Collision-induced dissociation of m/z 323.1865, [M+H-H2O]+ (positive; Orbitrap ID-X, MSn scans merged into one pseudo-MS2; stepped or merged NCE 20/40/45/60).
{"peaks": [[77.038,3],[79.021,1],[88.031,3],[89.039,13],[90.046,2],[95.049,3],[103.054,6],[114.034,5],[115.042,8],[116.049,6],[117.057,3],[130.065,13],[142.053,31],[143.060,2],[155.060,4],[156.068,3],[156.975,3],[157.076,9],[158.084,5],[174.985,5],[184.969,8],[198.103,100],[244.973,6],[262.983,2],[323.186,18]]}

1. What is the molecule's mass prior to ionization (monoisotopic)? 340.1899
2. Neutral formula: C19H24N4O2
3. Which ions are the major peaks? 198.103 C12H12N3+, 142.053 C9H6N2+, 89.039 C7H5+
4. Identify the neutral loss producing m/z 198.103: C7H11NO
5. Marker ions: 77.038 = phenyl
6. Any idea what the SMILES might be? CC(=O)NC1(C(=O)Nc2cc(C)n(-c3ccccc3)n2)CCCCC1
